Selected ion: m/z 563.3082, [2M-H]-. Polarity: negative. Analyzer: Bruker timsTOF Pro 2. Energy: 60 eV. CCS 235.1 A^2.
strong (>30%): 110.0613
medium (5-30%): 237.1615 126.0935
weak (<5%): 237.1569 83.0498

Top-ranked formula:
C14H22N2O4
Peak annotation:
237.1615 C13H21N2O2-, 126.0935 C7H12NO-, 110.0613 C6H8NO-
Output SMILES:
CC(C)(C)C(=O)N1CCN(C(=O)C2(C(=O)O)CC2)CC1
